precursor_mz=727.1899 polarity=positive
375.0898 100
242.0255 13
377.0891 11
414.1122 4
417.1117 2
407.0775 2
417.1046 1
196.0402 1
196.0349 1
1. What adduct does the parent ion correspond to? [2M+Na]+
2. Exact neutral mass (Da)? 352.0994
3. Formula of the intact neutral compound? C18H16N4O2S
4. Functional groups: amide, thioether, benzene ring, pyrazole
5. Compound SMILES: C(=O)(c1ccccc1)N1CSCC1C(=O)Nc1cccc2cn[nH]c12
6. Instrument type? Bruker timsTOF Pro 2
7. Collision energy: 40 eV
8. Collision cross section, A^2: 258.5
